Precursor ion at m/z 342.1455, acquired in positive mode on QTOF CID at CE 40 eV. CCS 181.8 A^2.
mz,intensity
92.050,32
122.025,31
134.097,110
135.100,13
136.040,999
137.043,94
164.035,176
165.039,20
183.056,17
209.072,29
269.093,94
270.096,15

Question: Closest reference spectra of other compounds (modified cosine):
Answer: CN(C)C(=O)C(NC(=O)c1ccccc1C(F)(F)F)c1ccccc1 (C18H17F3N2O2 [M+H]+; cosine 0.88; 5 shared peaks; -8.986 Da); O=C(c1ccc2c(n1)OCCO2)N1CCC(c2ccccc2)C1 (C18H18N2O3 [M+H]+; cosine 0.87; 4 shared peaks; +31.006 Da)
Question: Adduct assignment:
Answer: [M+H]+
Question: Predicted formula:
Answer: C18H19N3O4
Question: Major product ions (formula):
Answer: 164.035 C8H6NO3+, 136.040 C7H6NO2+, 134.097 C9H12N+
Question: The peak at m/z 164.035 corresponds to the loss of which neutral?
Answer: C10H14N2O
Question: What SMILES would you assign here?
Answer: COC(=O)c1cccc(C(=O)NC(C(=O)N(C)C)c2ccccc2)n1
